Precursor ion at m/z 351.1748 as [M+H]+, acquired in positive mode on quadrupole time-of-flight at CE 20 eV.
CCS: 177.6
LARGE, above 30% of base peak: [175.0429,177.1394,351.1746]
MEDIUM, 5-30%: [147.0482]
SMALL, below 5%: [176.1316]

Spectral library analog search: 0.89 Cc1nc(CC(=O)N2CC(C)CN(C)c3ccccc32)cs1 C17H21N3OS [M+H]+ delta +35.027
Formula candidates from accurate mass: C18H26N2O3S (+3.2 ppm), C20H24F2O3 (-5.2 ppm), C19H27O4P (+8.1 ppm); 50 CHNOPSFCl formulas within 10 ppm
MolecularFormula: C18H26N2O3S
Identify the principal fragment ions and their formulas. 177.1394 C11H17N2+, 175.0429 C7H11O3S+, 147.0482 C6H11O2S+
functional_groups: amide, sulfone, aniline nitrogen, benzene ring
Assigned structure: CC(C)C1CN(C(=O)CC2CCCS(=O)(=O)C2)c2ccccc2N1
